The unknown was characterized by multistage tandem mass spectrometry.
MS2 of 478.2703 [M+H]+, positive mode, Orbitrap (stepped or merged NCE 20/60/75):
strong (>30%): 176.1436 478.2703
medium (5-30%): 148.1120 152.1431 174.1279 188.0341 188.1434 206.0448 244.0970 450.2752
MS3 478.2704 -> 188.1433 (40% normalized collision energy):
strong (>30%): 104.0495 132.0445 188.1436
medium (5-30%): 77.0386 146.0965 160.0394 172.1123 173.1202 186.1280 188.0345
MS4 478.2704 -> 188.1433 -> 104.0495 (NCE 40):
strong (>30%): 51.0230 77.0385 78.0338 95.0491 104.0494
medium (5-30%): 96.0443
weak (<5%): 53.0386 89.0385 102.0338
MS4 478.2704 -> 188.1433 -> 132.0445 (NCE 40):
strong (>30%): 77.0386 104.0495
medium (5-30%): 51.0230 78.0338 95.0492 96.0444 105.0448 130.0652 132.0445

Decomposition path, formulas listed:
C28H36N3O4+ -(C15H18N2O4)-> C13H18N+ -(C6H12)-> C7H6N+
1. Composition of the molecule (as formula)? C28H35N3O4
2. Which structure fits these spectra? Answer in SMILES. O=C1N(C)C23CN4CCC(C)C14CC2C(C)(C)C1(C3)C(=O)Nc2c1ccc1c2C(=O)CC(C)(C)O1
